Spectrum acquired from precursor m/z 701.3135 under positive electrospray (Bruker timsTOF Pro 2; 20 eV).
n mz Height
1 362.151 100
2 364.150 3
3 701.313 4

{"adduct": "[2M+Na]+", "neutral_mass": "339.1617", "formula": "C16H25N3O3S"}
